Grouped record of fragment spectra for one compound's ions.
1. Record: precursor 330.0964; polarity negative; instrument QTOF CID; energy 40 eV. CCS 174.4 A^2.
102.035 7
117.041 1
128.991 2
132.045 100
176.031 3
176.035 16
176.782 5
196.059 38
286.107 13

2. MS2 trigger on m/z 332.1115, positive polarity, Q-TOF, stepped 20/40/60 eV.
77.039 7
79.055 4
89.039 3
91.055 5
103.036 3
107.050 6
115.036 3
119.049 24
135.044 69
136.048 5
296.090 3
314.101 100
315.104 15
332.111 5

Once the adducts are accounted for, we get 331.1037 from 330.0964 as [M-H]-; 331.1042 from 332.1115 as [M+H]+.
- Determine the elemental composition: C15H16F3NO4
- Which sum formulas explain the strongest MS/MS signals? from the [M-H]- precursor, 286.107 C14H15F3NO2-, 196.059 C7H9F3NO2-, 176.035 C9H6NO3-, 132.045 C8H6NO-, 102.035 C7H4N-
- Top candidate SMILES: O=C(O)c1cccc(CNC(=O)C2(C(F)(F)F)CCOCC2)c1
